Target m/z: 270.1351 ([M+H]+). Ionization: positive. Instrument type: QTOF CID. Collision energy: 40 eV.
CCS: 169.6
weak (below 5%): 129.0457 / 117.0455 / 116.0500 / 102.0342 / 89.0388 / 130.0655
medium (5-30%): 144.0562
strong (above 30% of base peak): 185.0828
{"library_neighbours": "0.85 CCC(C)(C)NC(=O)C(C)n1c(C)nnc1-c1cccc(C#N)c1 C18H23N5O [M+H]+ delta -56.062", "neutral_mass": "269.1277", "candidate_formulas": "C14H15N5O (+0.6 ppm), C9H15F4N5 (+5.4 ppm), C10H23NO5S (-6.9 ppm); 16 CHNOPSFCl formulas within 10 ppm", "formula": "C14H15N5O", "fragments": "185.0828 C10H9N4+", "groups": "amide; nitrile; benzene ring", "smiles": "CCC(C(N)=O)n1c(C)nnc1-c1cccc(C#N)c1"}
